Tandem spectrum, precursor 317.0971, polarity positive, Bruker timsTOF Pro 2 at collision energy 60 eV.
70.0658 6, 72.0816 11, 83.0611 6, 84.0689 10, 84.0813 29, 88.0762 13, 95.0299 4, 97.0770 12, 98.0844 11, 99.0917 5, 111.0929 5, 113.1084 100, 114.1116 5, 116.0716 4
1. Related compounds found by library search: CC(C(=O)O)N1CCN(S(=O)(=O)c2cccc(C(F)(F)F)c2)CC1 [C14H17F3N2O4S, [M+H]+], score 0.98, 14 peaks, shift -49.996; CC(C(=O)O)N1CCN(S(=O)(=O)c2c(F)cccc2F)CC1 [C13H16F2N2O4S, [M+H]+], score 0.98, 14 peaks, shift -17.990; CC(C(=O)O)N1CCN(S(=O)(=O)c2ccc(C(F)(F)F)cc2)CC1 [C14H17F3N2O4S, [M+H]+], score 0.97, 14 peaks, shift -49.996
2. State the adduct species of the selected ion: [M+H]+
3. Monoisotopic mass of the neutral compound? 316.0893
4. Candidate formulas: C13H17FN2O4S (+1.6 ppm), C11H19F3N2OS2 (+2.3 ppm), C12H16N2O8 (-2.7 ppm), C10H17N6O2PS (+8.5 ppm); 65 CHNOPSFCl formulas within 10 ppm
5. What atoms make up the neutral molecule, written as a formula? C13H17FN2O4S
6. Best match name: 2-[4-(2-fluorobenzenesulfonyl)piperazin-1-yl]propanoic acid
7. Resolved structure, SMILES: CC(C(=O)O)N1CCN(S(=O)(=O)c2ccccc2F)CC1
